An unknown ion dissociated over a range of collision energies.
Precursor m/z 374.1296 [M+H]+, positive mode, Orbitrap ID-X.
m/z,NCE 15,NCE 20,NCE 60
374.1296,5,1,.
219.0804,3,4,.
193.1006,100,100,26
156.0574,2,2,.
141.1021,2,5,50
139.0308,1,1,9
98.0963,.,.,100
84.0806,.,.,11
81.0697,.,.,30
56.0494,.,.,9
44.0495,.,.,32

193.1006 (C7H17N2O2S+) is most intense at low collision energy but is overtaken by 98.0963 (C6H12N+) at high collision energy.
Fragments	193.1006 C7H17N2O2S+; 141.1021 C7H13N2O+; 98.0963 C6H12N+; 84.0806 C5H10N+; 81.0697 C6H9+; 44.0495 C2H6N+
Formula	C16H24ClN3O3S
Smiles	CS(=O)(=O)NCC1CCCCN1C(=O)NCCc1ccc(Cl)cc1
